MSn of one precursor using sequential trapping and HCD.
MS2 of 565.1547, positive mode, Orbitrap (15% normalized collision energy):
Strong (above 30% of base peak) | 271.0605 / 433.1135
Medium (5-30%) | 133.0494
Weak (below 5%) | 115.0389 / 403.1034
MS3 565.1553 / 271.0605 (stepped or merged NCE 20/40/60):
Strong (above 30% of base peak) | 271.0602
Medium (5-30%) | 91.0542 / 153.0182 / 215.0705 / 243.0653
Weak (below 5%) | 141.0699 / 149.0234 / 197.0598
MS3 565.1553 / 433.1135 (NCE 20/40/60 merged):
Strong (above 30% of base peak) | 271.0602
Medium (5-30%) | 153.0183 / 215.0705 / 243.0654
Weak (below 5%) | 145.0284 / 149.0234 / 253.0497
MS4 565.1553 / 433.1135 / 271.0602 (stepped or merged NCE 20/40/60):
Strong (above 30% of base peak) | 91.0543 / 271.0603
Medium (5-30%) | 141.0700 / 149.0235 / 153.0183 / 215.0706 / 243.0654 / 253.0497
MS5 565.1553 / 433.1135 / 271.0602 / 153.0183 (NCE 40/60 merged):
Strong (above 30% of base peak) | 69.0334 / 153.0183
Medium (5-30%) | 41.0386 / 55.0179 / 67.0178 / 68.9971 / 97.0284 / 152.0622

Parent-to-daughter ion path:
C26H29O14+, minus C11H18O9 gives C15H11O5+
C26H29O14+, minus C5H8O4 gives C21H21O10+, minus C6H10O5 gives C15H11O5+, minus C8H6O gives C7H5O4+
1. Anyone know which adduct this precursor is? [M+H]+
2. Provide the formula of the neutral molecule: C26H28O14
3. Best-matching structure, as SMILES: O=c1c(-c2ccc(O)cc2)coc2cc(OC3OC(COC4OCC(O)(CO)C4O)C(O)C(O)C3O)cc(O)c12
4. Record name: Ambocin
